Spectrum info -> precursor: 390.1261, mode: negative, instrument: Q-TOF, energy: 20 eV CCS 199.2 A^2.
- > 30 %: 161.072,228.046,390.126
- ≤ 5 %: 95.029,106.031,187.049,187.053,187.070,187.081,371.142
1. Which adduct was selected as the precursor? [M-H]-
2. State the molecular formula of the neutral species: C22H18FN3O3
3. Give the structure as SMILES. c1(F)ccccc1COc1ncccc1C(=O)Nc1ccc2c(c1)CCC(=O)N2
